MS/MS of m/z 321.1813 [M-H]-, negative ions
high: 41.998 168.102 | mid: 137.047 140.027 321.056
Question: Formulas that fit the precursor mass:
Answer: C15H28F2N2OS (-1.4 ppm), C18H27FN2S (+2.1 ppm), C17H26N2O4 (-2.1 ppm); 10 CHNOPSFCl formulas within 5 ppm
Question: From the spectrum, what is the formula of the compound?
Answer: C17H26N2O4
Question: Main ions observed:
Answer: 168.102 C9H14NO2-; 137.047 C7H7NO2-; 41.998 CNO-
Question: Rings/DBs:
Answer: 6
Question: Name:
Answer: 1-(2-cyclohexyl-2-hydroxyethyl)-3-(2,4-dimethoxyphenyl)urea
Question: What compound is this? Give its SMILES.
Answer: COc1ccc(NC(=O)NCC(O)C2CCCCC2)c(OC)c1
Question: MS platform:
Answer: Orbitrap ID-X
Question: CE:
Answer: 30% (normalized)
